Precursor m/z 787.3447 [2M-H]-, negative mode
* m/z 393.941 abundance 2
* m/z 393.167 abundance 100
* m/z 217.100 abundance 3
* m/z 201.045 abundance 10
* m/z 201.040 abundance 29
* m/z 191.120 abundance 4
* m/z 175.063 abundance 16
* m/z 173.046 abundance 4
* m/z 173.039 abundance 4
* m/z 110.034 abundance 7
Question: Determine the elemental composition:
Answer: C20H22N6O3
Question: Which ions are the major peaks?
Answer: 393.167 C20H21N6O3-, 217.100 C12H13N2O2-, 191.120 C11H15N2O-, 175.063 C8H7N4O-
Question: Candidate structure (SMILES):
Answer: O=c1ccc(-n2ncc(C(=O)Nc3cccc(C(=O)NC(C)(C)C)c3)c2C)n[nH]1
Question: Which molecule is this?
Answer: N-[3-(tert-butylcarbamoyl)phenyl]-5-methyl-1-(6-oxo-1,6-dihydropyridazin-3-yl)-1H-pyrazole-4-carboxamide
Question: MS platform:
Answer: Bruker timsTOF Pro 2
Question: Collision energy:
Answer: 60 eV
Question: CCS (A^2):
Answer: 278.6
